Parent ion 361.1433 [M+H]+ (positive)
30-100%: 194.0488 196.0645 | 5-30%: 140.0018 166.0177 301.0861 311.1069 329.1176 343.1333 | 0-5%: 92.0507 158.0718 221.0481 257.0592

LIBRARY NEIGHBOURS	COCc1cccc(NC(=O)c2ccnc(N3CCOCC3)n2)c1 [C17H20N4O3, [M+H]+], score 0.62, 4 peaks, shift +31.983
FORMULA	C18H21ClN4O2
FRAGMENTS	196.0645 C9H11ClN3+, 194.0488 C9H9ClN3+, 166.0177 C7H5ClN3+
RDBE	10
GROUPS	amide, methoxy, benzene ring, piperidine, pyrimidine, aryl chloride
SMILES	COCc1cccc(NC(=O)c2nc(N3CCCCC3)ncc2Cl)c1
NAME	5-chloro-N-[3-(methoxymethyl)phenyl]-2-(piperidin-1-yl)pyrimidine-4-carboxamide
INSTRUMENT	Bruker timsTOF Pro 2
COLLISION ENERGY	40 eV
CCS	191.7
